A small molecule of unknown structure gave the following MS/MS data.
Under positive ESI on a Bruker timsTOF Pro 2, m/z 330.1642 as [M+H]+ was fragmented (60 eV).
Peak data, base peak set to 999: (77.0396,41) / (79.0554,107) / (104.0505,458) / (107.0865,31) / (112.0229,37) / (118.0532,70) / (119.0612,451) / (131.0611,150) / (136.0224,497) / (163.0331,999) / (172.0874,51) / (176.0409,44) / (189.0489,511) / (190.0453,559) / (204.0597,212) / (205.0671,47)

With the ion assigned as [M+H]+, the free molecule has mass 330.1642 - 1.0073 = 329.1569.
Mass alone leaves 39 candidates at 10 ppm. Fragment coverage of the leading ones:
C18H23N3OS +2.2 ppm, 84%
C10H19N9O4 +2.8 ppm, 71%
C11H20FN9S +6.9 ppm, 71%
Best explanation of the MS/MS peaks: C18H23N3OS (+2.2 ppm, RDBE 9).
The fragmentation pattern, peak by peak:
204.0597 C10H10N3S+, loss of C8H14O
190.0453 C9H8N3S+, loss of C9H16O
189.0489 C10H9N2S+, loss of C8H15NO
176.0409 C9H8N2S+, loss of C9H16NO
163.0331 C8H7N2S+, loss of C10H17NO
79.0554 C6H7+, loss of C12H17N3OS
77.0396 C6H5+, loss of C12H19N3OS
Rough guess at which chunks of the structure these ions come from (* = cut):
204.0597 *NC(C)c1nc(-c2ccncc2)cs1
190.0453 *NC(*)c1nc(-c2ccncc2)cs1
189.0489 *C(C)c1nc(-c2ccncc2)cs1
176.0409 *C(*)c1nc(-c2ccncc2)cs1
The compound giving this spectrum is 3-cyclopentyl-N-{1-[4-(pyridin-4-yl)-1,3-thiazol-2-yl]ethyl}propanamide, C18H23N3OS, SMILES CC(NC(=O)CCC1CCCC1)c1nc(-c2ccncc2)cs1.
